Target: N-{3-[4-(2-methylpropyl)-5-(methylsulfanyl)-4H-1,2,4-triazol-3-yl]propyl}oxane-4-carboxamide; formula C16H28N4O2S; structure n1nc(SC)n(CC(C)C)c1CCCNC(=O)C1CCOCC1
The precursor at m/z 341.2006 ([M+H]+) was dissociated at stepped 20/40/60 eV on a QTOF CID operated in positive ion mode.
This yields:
(67.0544 2) "C5H7+"
(85.0649 4) "C5H9O+"
(89.0171 3)
(110.0720 2)
(128.0283 2) "C4H6N3S+"
(141.0363 4)
(156.0597 84) "C6H10N3S+"
(158.0563 5)
(173.0861 6) "C6H13N4S+"
(212.1223 24) "C10H18N3S+"
(229.1489 18) "C10H21N4S+"
(285.1389 3) "C12H21N4O2S+"
(341.2016 100) "C16H29N4O2S+"
CCS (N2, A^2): 188.0
